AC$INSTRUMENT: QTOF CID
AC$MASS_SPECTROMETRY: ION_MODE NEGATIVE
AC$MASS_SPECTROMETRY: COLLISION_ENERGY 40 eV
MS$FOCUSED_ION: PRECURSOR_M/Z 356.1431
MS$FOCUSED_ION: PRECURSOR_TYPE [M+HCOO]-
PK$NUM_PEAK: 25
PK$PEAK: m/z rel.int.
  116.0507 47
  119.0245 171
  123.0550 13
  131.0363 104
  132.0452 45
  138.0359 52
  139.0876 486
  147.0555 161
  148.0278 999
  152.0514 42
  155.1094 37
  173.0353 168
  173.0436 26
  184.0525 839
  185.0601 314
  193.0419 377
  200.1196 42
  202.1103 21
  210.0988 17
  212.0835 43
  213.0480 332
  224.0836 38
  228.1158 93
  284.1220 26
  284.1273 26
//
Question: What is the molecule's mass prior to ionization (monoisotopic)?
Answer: 311.1445
Question: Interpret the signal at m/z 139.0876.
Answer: C7H11N2O-
Question: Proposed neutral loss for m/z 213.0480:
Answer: C7H13NO2
Question: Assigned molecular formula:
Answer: C15H19F2N3O2
Question: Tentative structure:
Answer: C#CC(NC(=O)NCc1cccnc1OCC(F)F)C(C)C
